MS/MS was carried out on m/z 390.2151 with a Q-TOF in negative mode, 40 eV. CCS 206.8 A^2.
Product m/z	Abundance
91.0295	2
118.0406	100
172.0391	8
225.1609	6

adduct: [M+HCOO]-
neutral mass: 345.2165
candidate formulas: C10H29ClFN9O (+0.4 ppm), C18H27N5O2 (+1.2 ppm), C13H27F4N5O (+5.0 ppm); 19 CHNOPSFCl formulas within 10 ppm
formula: C18H27N5O2
fragments: 225.1609 C12H21N2O2-, 118.0406 C6H4N3-
smiles: COCC1(CNC(=O)NC(c2nnc3ccccn23)C(C)C)CCC1
name: 3-{[1-(methoxymethyl)cyclobutyl]methyl}-1-(2-methyl-1-{[1,2,4]triazolo[4,3-a]pyridin-3-yl}propyl)urea
